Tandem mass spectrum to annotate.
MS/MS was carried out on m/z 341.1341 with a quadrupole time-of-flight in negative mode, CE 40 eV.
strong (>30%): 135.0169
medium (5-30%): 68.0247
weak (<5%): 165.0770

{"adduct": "[M-H]-", "neutral_mass": "342.1416", "precursor_ion": "C14H16F3N6O-", "fragments": "135.0169 C4H2F3N2-, 68.0247 C2H2N3-", "formula": "C14H17F3N6O", "rdbe": "8", "groups": "amide, pyrazole, trifluoromethyl", "smiles": "CC(NC(=O)c1cc(C(F)(F)F)nn1C1CC1)C(C)n1cncn1", "name": "1-cyclopropyl-N-[3-(1H-1,2,4-triazol-1-yl)butan-2-yl]-3-(trifluoromethyl)-1H-pyrazole-5-carboxamide"}
